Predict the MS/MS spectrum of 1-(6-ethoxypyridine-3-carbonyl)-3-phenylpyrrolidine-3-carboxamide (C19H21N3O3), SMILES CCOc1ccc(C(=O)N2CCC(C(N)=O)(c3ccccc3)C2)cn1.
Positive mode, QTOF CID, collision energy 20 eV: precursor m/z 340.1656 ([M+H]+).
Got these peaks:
> 30 %: 150.0551 [C8H8NO2+]	295.1446 [C18H19N2O2+]	340.1667 [C19H22N3O3+] | 5–30 %: 122.0245 [C6H4NO2+]	267.1133 [C16H15N2O2+] | ≤ 5 %: 146.0971 [C10H12N+]	189.1036 [C11H13N2O+]	312.1335 [C17H18N3O3+]
CCS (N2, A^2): 183.8
